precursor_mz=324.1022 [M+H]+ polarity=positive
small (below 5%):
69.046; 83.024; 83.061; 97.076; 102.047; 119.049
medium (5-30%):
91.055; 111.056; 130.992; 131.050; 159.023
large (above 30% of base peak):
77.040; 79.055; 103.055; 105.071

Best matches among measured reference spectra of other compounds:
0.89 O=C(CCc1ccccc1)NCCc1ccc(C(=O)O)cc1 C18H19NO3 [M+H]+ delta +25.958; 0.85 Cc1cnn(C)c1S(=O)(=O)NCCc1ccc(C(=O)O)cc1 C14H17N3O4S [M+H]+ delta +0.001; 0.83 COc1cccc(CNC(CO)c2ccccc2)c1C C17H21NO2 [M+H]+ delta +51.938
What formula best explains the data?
C14H17N3O4S
Which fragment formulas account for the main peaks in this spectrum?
105.071 C8H9+, 103.055 C8H7+, 77.040 C6H5+
Structure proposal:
CCn1nccc1S(=O)(=O)NCCc1ccc(C(=O)O)cc1
Instrument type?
Bruker timsTOF Pro 2
Which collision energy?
60 eV
CCS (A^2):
162.4
